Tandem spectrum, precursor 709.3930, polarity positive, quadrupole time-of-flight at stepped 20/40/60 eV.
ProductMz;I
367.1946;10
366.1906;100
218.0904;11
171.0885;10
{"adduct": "[2M+Na]+", "formula": "C18H25N5O2", "fragments": "366.1906 C18H25N5NaO2+, 218.0904 C9H13N3NaO2+, 171.0885 C9H12N2Na+", "smiles": "COCCn1nc(C)c(NC(=O)NC2CCCc3cccnc32)c1C"}
